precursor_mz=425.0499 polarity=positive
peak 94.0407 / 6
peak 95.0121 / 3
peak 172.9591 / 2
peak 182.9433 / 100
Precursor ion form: [M+H]+
Give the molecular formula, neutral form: C21H17BrN2O3
Propose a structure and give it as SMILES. O=C(Nc1ccc2c(c1)N(C(=O)c1ccco1)CCC2)c1ccccc1Br
Instrument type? Orbitrap ID-X
Energy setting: NCE 60
